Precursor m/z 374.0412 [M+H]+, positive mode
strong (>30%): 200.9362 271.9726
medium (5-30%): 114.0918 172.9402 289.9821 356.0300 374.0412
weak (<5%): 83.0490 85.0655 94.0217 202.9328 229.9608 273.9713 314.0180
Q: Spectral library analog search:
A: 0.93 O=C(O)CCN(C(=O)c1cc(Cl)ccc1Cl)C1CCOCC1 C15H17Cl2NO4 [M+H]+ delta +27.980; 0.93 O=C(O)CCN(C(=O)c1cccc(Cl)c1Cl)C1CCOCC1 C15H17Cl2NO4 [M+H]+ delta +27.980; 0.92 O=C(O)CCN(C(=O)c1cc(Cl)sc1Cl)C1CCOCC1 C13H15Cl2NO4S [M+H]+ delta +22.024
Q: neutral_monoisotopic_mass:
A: 373.0325
Q: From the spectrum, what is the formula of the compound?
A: C15H17BrFNO4
Q: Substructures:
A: carboxylic acid, amide, benzene ring, aryl fluoride, aryl bromide
Q: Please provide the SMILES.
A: O=C(O)CCN(C(=O)c1ccc(Br)c(F)c1)C1CCOCC1
Q: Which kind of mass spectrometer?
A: Bruker timsTOF Pro 2
Q: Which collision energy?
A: 20/40/60 eV combined
Q: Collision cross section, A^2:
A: 175.2
